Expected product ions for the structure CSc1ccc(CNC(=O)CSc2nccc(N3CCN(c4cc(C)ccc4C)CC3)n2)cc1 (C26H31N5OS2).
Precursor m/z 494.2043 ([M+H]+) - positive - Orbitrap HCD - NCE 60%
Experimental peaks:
	122.0186/9%
	125.0169/28%
	132.0810/3%
	133.0888/4%
	137.0422/100%
	146.0967/7%
	148.1123/9%
	153.0119/28%
	166.0437/13%
	172.1125/10%
	180.0593/3%
	188.1311/4%
	189.1389/5%
	192.0846/4%
	194.0386/20%
	225.1391/21%
	254.1655/8%
	267.1606/7%
	313.1486/48%
	341.1435/23%
